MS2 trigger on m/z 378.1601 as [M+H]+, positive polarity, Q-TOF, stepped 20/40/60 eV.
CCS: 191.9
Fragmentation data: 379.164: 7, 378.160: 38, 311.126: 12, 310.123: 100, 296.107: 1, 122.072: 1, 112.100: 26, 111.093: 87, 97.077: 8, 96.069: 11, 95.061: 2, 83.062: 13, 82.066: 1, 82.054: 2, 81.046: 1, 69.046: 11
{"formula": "C17H23N5O3S", "groups": "amide, tertiary amine, sulfonamide, benzene ring, piperazine, imidazole", "smiles": "N1(CC)CCN(S(=O)(=O)c2ccc(C(=O)NC)cc2)CC1c1ncc[nH]1"}
